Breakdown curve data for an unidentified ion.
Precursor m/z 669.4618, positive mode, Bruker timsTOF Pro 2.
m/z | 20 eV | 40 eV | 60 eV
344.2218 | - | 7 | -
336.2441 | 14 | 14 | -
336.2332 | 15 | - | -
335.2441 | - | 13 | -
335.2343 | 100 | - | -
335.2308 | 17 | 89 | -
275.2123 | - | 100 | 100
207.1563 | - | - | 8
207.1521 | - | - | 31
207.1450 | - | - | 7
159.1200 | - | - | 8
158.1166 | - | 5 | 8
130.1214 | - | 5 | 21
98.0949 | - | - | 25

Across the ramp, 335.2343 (C19H31N2O3+) is the base peak at the low end and 275.2123 (C17H27N2O+) at the high end.
ADDUCT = [2M+H]+
FORMULA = C19H30N2O3
SMILES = COC(=O)C(NCC(=O)Nc1c(C)cccc1C(C)C)C(C)(C)C
NAME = methyl 3,3-dimethyl-2-[({[2-methyl-6-(propan-2-yl)phenyl]carbamoyl}methyl)amino]butanoate
